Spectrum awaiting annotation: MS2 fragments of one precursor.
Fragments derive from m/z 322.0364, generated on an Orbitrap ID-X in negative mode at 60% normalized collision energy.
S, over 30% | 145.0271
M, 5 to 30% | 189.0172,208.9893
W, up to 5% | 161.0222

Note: [M-H]- assumed; M = 322.0364 + 1.0073 = 323.0437 Da.
Candidate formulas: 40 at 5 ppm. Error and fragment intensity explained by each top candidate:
C10H9N7O4S 0.0 ppm, 100%
C8H11F2N7OS2 +0.7 ppm, 100%
C12H12F3NO4S -0.7 ppm, 100%
C7H13ClF3N5O2S +1.9 ppm, 100%
C11H10F4N3O2P -3.1 ppm, 100%
While C12H12F3NO4S and C10H9N7O4S explain an equal share of the peaks, the assignment goes to C12H12F3NO4S (-0.7 ppm, RDBE 6).
Assigned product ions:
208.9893 C7H4F3O2S-, loss of C5H7NO2
145.0271 C7H4F3-, loss of C5H7NO4S
These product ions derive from O=C(O)C1CCCN1S(=O)(=O)c1cccc(C(F)(F)F)c1, molecular formula C12H12F3NO4S.
